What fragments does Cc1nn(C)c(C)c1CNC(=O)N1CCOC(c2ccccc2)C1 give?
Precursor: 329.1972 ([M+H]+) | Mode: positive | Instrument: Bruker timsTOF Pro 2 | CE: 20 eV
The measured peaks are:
111.092, 73 C6H11N2+;
123.092, 57 C7H11N2+;
164.107, 2 C10H14NO+;
166.098, 28 C8H12N3O+;
190.087, 5 C11H12NO2+;
329.198, 100 C18H25N4O2+
CCS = 186.1
